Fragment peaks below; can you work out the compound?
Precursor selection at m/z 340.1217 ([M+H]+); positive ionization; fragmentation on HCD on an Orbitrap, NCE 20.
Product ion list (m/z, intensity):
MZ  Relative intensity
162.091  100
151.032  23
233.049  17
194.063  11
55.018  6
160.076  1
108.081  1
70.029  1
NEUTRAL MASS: 339.1154
PRECURSOR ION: C17H18N5OS+
FRAGMENTS: 233.049 C10H9N4OS+; 194.063 C10H12NOS+; 162.091 C10H12NO+; 55.018 C3H3O+
FORMULA: C17H17N5OS
GROUPS: amide; thioether; benzene ring
SMILES: Cc1cccc(NC(=O)CCSc2nnnn2-c2ccccc2)c1
NAME: N-(3-methylphenyl)-3-[(1-phenyl-1H-tetraazol-5-yl)sulfanyl]propanamide
